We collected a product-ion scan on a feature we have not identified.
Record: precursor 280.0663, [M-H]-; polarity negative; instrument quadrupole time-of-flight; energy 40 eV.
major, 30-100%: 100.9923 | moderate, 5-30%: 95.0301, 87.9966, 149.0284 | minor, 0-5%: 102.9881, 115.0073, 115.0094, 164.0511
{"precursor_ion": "C13H12ClFN3O-", "formula": "C13H13ClFN3O", "smiles": "CC(NC(=O)Cn1cc(Cl)cn1)c1ccc(F)cc1"}
